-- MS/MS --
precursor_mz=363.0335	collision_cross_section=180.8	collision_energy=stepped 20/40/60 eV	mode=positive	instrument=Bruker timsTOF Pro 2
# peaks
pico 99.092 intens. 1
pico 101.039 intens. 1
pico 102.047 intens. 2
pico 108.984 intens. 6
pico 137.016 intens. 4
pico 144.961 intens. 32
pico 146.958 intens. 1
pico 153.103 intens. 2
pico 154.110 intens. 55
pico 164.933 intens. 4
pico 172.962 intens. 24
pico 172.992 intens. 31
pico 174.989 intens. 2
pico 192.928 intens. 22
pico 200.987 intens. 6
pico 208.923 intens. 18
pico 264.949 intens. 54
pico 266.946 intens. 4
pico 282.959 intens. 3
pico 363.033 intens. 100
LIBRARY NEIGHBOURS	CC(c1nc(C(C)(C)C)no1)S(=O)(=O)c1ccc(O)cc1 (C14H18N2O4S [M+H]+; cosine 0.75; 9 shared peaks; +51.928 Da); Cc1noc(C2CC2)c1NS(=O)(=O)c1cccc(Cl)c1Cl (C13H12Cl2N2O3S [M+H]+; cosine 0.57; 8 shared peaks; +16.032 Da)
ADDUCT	[M+H]+
FORMULA	C14H16Cl2N2O3S
SMILES	CC(c1nc(C(C)(C)C)no1)S(=O)(=O)c1ccc(Cl)c(Cl)c1
